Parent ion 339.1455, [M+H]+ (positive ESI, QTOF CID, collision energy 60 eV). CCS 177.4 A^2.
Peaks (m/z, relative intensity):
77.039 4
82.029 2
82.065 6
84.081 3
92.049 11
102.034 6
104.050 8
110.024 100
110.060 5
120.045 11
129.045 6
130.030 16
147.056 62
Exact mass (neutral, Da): 338.1379. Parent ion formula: C18H19N4O3+. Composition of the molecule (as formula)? C18H18N4O3. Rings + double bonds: 12. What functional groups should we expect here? amide; benzene ring; piperidine; pyrimidine. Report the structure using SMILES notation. Cc1cc(C(=O)N2CCC(n3cnc4ccccc4c3=O)CC2)no1.
